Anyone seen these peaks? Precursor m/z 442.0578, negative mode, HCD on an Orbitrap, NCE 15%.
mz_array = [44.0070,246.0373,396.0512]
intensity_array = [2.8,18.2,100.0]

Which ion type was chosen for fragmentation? [M+HCOO]-
State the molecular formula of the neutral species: C18H14F3NO4S
Resolved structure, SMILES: O=C(NCC(O)c1ccc(-c2cccs2)o1)c1ccc(OC(F)(F)F)cc1
